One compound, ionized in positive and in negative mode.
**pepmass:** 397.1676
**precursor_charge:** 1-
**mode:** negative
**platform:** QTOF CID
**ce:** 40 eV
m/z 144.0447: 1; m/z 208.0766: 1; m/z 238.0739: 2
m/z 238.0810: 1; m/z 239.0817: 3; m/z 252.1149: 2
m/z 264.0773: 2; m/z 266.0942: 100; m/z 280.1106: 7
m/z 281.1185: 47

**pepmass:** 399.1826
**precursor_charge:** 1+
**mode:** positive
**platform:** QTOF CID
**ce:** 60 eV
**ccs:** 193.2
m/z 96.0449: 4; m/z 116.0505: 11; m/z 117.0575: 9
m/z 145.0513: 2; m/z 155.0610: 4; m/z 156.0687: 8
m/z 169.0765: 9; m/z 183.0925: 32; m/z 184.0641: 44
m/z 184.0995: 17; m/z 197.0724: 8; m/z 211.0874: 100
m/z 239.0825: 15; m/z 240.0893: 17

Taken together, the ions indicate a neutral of 398.1749 from 397.1676 as [M-H]-, 398.1753 from 399.1826 as [M+H]+.
Question: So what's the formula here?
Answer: C24H22N4O2
Question: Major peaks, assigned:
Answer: from the [M-H]- precursor, 281.1185 C16H15N3O2-, 280.1106 C16H14N3O2-, 266.0942 C15H12N3O2-, 239.0817 C14H11N2O2-
Question: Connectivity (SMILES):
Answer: CN1CCc2nc(C=Cc3cccc(OCc4cccc(C#N)c4)c3)[nH]c(=O)c2C1
